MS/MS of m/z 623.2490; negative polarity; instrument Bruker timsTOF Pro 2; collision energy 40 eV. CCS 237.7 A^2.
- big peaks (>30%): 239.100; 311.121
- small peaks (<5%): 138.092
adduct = [2M-H]-
neutral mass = 312.1285
formula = C15H18F2N2O3
precursor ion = C30H35F4N4O6-
fragments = 311.121 C15H17F2N2O3-; 239.100 C12H13F2N2O-
smiles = O=C(O)CCN1CCCCC1C(=O)Nc1cc(F)cc(F)c1
